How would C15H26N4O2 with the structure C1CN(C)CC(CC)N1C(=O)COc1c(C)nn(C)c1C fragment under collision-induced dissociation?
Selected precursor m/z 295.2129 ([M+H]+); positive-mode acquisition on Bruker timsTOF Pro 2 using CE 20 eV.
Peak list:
+++ (above 30% of base peak): 295.214 [C15H27N4O2+], 129.139 [C7H17N2+], 98.061 [C5H8NO+]
++ (5-30%): 125.071 [C6H9N2O+], 167.082 [C8H11N2O2+], 123.092 [C7H11N2+], 277.203 [C15H25N4O+], 127.124 [C7H15N2+], 98.097 [C6H12N+]
+ (below 5%): 139.087 [C7H11N2O+], 126.116 [C7H14N2+], 226.193 [C12H24N3O+]
